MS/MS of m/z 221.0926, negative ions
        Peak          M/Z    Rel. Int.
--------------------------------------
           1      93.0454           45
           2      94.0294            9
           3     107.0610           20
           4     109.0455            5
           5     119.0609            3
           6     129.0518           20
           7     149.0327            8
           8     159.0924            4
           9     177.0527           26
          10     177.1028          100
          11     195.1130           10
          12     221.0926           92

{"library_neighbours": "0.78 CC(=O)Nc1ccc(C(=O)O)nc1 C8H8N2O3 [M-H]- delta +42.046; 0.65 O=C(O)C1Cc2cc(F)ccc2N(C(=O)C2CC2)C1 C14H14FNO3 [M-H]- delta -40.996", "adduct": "[M-H]-", "neutral_mass": "222.1004", "candidate_formulas": "C6H15ClN6O (+1.3 ppm), C9H16F2N2S (-1.6 ppm), C11H14N2O3 (-2.5 ppm)", "formula": "C11H14N2O3", "fragments": "177.1028 C10H13N2O-; 159.0924 C10H11N2-; 107.0610 C6H7N2-; 94.0294 C5H4NO-; 93.0454 C5H5N2-", "smiles": "O=C(O)c1ccnc(N2CCCC2CO)c1", "instrument": "Orbitrap ID-X", "collision_energy": "merged NCE 20/30/60"}
